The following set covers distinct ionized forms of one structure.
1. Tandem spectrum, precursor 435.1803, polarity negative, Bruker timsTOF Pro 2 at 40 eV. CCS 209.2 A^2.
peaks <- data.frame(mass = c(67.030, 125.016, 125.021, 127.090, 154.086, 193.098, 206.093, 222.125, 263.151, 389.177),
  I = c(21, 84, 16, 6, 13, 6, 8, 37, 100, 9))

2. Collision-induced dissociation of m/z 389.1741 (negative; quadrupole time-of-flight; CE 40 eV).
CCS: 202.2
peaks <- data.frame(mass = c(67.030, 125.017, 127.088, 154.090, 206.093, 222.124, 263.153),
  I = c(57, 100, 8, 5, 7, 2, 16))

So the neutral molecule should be 390.1821 from 435.1803 as [M+HCOO]-, 390.1814 from 389.1741 as [M-H]-.
Formula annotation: C20H27ClN4O2
Assigned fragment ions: from the [M+HCOO]- precursor, 389.177 C20H26ClN4O2-, 263.151 C13H19N4O2-, 222.125 C11H16N3O2-, 125.016 C7H6Cl-, 67.030 C3H3N2-
Inferred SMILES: CCN(CC(=O)NC1CC(Cn2cccn2)CC1O)Cc1ccc(Cl)cc1
